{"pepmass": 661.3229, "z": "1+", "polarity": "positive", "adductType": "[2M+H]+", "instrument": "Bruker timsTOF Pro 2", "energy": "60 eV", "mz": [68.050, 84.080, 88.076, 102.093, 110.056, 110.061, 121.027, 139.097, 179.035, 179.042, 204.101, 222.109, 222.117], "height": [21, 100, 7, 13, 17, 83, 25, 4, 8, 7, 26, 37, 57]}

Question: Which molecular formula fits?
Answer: C18H22N2O4
Question: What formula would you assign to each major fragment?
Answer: 204.101 C12H14NO2+, 121.027 C7H5O2+, 110.061 C6H8NO+, 84.080 C5H10N+, 68.050 C4H6N+
Question: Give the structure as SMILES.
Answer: N1(C(=O)c2ccccc2OCc2c(C)noc2C)CCC(C)(O)C1
